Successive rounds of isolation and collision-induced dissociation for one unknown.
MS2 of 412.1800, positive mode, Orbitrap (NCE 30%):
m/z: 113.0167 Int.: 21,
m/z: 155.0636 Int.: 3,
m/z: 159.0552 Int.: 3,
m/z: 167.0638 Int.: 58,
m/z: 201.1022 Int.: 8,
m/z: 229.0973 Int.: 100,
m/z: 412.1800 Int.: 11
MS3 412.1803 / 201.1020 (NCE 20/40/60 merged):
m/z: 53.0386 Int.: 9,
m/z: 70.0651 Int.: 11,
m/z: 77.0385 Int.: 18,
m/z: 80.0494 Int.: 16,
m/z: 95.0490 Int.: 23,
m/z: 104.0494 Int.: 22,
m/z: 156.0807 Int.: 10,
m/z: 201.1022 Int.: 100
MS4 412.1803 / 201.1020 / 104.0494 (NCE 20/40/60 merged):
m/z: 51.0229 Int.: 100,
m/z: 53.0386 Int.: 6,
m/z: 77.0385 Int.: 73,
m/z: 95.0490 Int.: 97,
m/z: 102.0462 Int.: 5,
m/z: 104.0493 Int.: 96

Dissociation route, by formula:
C21H26N5O2S+, minus C9H13N3OS gives C12H13N2O+
1. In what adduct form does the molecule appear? [M+H]+
2. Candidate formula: C21H25N5O2S
3. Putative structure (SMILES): CCCOc1cn(-c2ccccc2)nc1C(=O)NC1CCN(c2nccs2)CC1
